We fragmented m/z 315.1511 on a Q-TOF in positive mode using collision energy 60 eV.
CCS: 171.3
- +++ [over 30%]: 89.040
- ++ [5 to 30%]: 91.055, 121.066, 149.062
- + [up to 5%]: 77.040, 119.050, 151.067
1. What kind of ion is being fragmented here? [M+H]+
2. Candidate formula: C18H19FN2O2
3. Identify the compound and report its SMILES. COCc1cccc(C(=O)N2CCN(C)c3cc(F)ccc32)c1
